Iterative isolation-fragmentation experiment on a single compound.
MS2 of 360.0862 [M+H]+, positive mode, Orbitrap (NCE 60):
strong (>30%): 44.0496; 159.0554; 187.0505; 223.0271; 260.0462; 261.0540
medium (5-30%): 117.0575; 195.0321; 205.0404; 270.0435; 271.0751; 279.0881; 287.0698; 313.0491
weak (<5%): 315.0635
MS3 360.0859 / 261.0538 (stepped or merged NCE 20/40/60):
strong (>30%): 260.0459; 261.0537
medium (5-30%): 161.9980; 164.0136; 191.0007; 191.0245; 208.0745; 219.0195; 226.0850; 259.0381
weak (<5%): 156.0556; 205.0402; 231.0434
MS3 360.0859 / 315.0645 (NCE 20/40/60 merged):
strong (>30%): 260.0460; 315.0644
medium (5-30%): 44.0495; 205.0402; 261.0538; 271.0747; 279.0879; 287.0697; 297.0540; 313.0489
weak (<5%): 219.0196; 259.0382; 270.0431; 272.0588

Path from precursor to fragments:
C16H15ClN5O3+, minus C4H5NO2 gives C12H10ClN4O+
C16H15ClN5O3+, minus CH3NO gives C15H12ClN4O2+
1. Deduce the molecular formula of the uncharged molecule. C16H14ClN5O3
2. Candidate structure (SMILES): NC(=O)c1ccc(NC(=O)c2ccc(Cl)c(N3CCNC3=O)c2)cn1
3. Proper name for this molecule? 5-[4-chloro-3-(2-oxoimidazolidin-1-yl)benzamido]pyridine-2-carboxamide
